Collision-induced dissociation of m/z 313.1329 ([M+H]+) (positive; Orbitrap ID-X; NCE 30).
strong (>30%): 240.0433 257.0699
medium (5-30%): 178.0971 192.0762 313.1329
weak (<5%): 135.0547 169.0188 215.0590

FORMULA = C13H20N4O3S
PRECURSOR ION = C13H21N4O3S+
SMILES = S(=O)(=O)(NC(C)CC)c1c(C)[nH]c(C)c1-c1nnc(C)o1
NAME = N-(BUTAN-2-YL)-2,5-DIMETHYL-4-(5-METHYL-1,3,4-OXADIAZOL-2-YL)-1H-PYRROLE-3-SULFONAMIDE
